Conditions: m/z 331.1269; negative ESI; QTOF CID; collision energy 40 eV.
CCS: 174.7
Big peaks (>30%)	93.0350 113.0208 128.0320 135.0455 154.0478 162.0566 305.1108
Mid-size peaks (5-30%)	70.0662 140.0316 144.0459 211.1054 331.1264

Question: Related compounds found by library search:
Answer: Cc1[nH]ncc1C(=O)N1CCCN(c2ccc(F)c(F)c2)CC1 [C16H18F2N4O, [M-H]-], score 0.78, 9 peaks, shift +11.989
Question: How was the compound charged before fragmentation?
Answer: [M-H]-
Question: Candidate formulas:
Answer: C10H20ClF3N6O (+0.8 ppm), C18H18F2N2O2 (+1.6 ppm), C12H20N4O7 (+2.9 ppm); 60 CHNOPSFCl formulas within 10 ppm
Question: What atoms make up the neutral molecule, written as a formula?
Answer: C18H18F2N2O2
Question: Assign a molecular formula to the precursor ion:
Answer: C18H17F2N2O2-
Question: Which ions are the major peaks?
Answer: 305.1108 C16H15F2N2O2-, 162.0566 C9H8NO2-, 154.0478 C8H6F2N-, 140.0316 C7H4F2N-, 135.0455 C8H7O2-, 128.0320 C6H4F2N-, 113.0208 C6H3F2-, 93.0350 C6H5O-
Question: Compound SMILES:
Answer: O=C(c1ccccc1O)N1CCCN(c2ccc(F)c(F)c2)CC1
